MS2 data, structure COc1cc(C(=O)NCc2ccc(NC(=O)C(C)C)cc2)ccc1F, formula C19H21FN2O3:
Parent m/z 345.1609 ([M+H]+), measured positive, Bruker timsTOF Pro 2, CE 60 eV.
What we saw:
106.066:100[C7H8N+] 94.066:3[C6H8N+] 79.055:4 77.039:5[C6H5+]
CCS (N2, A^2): 193.9
